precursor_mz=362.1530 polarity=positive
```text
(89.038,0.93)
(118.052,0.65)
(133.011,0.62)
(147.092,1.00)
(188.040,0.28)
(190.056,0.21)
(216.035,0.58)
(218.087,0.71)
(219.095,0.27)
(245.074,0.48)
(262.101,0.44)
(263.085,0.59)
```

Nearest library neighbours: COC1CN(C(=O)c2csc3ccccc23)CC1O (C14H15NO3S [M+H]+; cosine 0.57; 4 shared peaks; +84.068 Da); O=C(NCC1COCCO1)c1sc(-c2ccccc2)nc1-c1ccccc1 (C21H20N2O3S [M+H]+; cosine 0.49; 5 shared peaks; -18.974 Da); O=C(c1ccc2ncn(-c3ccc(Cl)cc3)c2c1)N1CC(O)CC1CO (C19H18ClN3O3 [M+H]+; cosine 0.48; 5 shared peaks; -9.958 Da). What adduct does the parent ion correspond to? [M+H]+. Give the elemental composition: C18H23N3O3S. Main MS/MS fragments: 218.087 C12H14N2S+; 216.035 C11H8N2OS+; 89.038 C7H5+. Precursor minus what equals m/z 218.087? C6H10NO3. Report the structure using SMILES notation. C(=O)(Cc1csc(-c2ccnc(CCC)c2)n1)NC(C(=O)O)C(C)C. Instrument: Orbitrap ID-X, MSn scans merged into one pseudo-MS2. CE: merged NCE 20/40/45/60.
